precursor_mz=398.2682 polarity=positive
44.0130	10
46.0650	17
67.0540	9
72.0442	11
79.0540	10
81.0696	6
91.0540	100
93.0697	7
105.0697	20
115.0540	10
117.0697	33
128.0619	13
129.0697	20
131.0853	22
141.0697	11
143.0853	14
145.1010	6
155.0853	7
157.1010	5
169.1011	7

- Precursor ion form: [M+H-H2O]+
- What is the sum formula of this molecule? C25H37NO4
- The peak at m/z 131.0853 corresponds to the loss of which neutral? C15H25NO3
- Are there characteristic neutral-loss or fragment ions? 91.0540 = benzyl/tropylium
- What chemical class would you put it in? Fatty Acyls / Eicosanoids
- Propose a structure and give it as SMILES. CCNC(=O)CCCC=CCC1C(O)CC(O)C1C=CC(O)CCc1ccccc1
- What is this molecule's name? Bimatoprost
- Instrument: Orbitrap ID-X
- Collision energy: 60% (normalized)
